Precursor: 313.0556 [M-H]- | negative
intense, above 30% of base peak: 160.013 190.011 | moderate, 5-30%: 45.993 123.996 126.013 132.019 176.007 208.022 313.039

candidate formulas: C12H9F3N4O3 (+0.6 ppm), C9H14Cl2F2N6 (+1.2 ppm), C8H14F4O8 (+1.3 ppm), C8H19N4O3PS2 (-2.4 ppm); 36 CHNOPSFCl formulas within 5 ppm
formula: C12H9F3N4O3
smiles: Cn1ccc(NC(=O)c2ccc(C(F)(F)F)cc2[N+](=O)[O-])n1
instrument: Orbitrap ID-X
collision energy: NCE 30
